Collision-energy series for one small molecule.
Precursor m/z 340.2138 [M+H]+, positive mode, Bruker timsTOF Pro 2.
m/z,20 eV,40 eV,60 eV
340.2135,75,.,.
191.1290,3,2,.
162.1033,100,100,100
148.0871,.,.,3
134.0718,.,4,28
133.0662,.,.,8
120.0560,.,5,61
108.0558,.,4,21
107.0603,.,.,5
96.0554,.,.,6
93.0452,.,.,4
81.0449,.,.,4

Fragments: 162.1033 C9H12N3+; 134.0718 C7H8N3+; 120.0560 C6H6N3+; 108.0558 C5H6N3+
Formula: C19H25N5O
Smiles: O=C(CNCC1CCCN1c1cccnn1)NCCc1ccccc1
Name: N-(2-phenylethyl)-2-({[1-(pyridazin-3-yl)pyrrolidin-2-yl]methyl}amino)acetamide
